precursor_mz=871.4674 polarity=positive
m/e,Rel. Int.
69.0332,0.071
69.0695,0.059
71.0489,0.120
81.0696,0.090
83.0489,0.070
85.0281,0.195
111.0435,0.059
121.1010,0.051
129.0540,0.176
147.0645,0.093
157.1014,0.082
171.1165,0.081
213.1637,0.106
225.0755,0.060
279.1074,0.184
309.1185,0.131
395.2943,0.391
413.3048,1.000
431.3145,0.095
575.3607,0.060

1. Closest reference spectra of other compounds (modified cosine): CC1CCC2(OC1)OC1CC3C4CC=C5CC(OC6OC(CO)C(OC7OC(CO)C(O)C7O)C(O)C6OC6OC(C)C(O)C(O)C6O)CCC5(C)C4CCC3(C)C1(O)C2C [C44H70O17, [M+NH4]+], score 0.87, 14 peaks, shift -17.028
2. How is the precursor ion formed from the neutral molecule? [M+H]+
3. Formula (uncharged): C44H70O17
4. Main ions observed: 431.3145 C27H43O4+; 413.3048 C27H41O3+; 395.2943 C27H39O2+; 147.0645 C6H11O4+; 129.0540 C6H9O3+; 85.0281 C4H5O2+; 81.0696 C6H9+; 71.0489 C4H7O+
5. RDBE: 10
6. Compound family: Lipids and lipid-like molecules > Steroids and steroid derivatives
7. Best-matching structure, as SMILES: CC1CCC2(OC1)OC1CC3C4CC=C5CC(OC6OC(CO)C(OC7OCC(O)C(O)C7O)C(O)C6OC6OC(C)C(O)C(O)C6O)CCC5(C)C4CCC3(C)C1(O)C2C
8. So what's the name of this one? 17-Hydroxy sprengerinin C
9. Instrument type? Orbitrap ID-X, MSn scans merged into one pseudo-MS2
10. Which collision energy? stepped or merged NCE 15/20/40/60
